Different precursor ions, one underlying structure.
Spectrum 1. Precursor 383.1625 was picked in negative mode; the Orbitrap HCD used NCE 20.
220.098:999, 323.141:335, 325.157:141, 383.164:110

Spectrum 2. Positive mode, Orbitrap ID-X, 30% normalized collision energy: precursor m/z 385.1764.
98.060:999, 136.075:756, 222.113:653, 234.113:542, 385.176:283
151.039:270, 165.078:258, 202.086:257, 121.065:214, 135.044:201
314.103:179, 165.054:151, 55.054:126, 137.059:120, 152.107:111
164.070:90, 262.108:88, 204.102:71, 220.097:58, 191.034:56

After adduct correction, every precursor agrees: 384.1698 from 383.1625 as [M-H]-; 384.1691 from 385.1764 as [M+H]+.
Question: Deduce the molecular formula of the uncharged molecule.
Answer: C21H24N2O5
Question: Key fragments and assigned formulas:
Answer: from the [M-H]- precursor, 325.157 C19H21N2O3-, 323.141 C19H19N2O3-, 220.098 C12H14NO3-
Question: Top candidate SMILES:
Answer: COc1ccc(NC(=O)COc2ccc(C(=O)N3CCCC3)cc2OC)cc1
